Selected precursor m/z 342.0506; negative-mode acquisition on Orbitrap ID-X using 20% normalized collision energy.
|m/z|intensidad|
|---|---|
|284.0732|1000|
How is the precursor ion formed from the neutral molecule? [M+Cl]-
Empirical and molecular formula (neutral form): C14H17N3OS2
In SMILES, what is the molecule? Cc1nnc(SC(C(=O)NC(C)C)c2ccccc2)s1
